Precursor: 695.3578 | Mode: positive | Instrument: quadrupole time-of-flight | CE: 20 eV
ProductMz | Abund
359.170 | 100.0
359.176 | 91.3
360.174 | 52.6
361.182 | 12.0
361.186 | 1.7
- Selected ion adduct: [2M+Na]+
- Monoisotopic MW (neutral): 336.1838
- Formula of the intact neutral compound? C21H24N2O2
